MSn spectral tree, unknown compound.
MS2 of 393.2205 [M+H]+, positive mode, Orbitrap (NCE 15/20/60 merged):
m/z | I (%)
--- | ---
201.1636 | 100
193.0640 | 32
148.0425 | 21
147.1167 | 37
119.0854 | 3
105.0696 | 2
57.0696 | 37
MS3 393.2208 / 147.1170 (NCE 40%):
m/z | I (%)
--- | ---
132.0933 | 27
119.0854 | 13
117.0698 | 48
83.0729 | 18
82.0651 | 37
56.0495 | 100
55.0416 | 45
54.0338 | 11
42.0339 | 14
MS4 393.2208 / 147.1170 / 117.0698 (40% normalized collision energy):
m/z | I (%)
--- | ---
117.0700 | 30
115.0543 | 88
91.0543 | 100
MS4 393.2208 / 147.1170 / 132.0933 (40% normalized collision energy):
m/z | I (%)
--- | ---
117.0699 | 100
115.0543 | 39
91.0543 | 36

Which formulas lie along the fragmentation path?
C21H33N2O3S+, minus C10H18N2O3S gives C11H15+, minus C2H6 gives C9H9+
C21H33N2O3S+, minus C10H18N2O3S gives C11H15+, minus CH3 gives C10H12+
Q: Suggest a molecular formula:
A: C21H32N2O3S
Q: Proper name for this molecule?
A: N-[1-(4-tert-butylphenyl)cyclopentyl]-2-(1,1-dioxo-1lambda6-thiomorpholin-4-yl)acetamide
Q: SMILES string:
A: CC(C)(C)c1ccc(C2(NC(=O)CN3CCS(=O)(=O)CC3)CCCC2)cc1
